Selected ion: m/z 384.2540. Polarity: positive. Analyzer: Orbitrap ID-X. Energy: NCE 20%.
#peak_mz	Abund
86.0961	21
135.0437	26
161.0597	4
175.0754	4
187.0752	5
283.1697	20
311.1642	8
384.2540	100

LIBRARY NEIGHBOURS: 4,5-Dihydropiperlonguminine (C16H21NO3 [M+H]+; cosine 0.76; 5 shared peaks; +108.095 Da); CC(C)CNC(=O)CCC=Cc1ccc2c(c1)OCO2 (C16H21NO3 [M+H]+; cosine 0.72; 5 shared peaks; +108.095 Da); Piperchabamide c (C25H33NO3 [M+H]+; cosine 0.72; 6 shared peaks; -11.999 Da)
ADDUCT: [M+H]+
FORMULA: C24H33NO3
SMILES: CC(C)CNC(=O)C=CC=CCCCCCCC=Cc1ccc2c(c1)OCO2
NAME: guineensine
MAIN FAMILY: Piperaceae
